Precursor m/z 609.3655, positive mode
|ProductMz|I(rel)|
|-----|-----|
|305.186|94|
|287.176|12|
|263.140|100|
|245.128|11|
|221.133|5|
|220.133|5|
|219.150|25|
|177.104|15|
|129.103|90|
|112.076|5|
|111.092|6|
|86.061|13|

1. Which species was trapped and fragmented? [2M+H]+
2. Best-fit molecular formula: C17H24N2O3
3. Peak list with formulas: 305.186 C17H25N2O3+, 263.140 C14H19N2O3+, 219.150 C13H19N2O+, 177.104 C10H13N2O+, 129.103 C6H13N2O+
4. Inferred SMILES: c1(OC(C)C)cccc(CC(=O)N2CCNC(=O)CC2C)c1
5. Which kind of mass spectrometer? Bruker timsTOF Pro 2
6. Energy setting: 40 eV
7. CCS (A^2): 241.4
